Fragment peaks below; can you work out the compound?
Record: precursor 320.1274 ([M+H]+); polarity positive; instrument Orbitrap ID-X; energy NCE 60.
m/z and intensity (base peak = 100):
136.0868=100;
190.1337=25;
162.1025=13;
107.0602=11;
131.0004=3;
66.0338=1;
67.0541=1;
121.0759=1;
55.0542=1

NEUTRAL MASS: 319.1200
FORMULA: C15H18ClN5O
GROUPS: aniline nitrogen, piperidine, pyrimidine, aryl chloride
SMILES: n1c(C)cc(N2CCC(Oc3ncc(Cl)cn3)CC2)nc1C
